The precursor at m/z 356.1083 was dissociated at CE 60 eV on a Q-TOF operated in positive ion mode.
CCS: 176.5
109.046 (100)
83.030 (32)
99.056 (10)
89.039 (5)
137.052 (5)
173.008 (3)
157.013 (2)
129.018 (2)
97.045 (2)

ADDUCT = [M+H]+
FORMULA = C15H18FN3O4S
SMILES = Cc1cccc(F)c1S(=O)(=O)N1CC(O)C(Oc2cnn(C)c2)C1
